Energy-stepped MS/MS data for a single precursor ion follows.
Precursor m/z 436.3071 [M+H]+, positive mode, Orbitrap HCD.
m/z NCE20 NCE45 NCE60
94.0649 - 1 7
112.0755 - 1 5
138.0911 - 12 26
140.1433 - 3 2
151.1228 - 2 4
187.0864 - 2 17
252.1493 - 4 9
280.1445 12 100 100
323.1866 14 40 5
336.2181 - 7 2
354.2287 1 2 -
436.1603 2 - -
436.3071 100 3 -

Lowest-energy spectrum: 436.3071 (C26H38N5O+) on top. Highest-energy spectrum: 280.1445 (C17H18N3O+) on top.
{"fragments": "323.1866 C19H23N4O+, 280.1445 C17H18N3O+, 138.0911 C8H12NO+", "formula": "C26H37N5O", "smiles": "Cc1ccc(-c2ccc(N3CCCC(C(=O)NCCN(C)C4CCCCC4)C3)nn2)cc1"}
